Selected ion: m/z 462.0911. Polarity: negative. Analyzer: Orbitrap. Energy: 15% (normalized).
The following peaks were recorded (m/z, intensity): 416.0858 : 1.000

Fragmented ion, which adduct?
[M+HCOO]-
What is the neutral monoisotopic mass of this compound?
417.0929
Molecular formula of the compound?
C18H19N5O3S2
Fragmentation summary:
416.0858 C18H18N5O3S2-
Losses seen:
CH2O2 (formic acid from the adduct) to 416.0858
Compound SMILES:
Cc1ccc(S(N)(=O)=O)cc1C(=O)N1CCN(c2ncnc3sccc23)CC1
